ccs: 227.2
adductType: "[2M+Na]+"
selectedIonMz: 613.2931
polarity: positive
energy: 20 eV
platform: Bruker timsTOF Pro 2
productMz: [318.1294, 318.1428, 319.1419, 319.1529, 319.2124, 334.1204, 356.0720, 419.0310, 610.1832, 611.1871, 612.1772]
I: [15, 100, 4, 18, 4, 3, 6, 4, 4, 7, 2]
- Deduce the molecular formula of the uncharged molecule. C14H21N3O4
- Label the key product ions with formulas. 318.1428 C14H21N3NaO4+
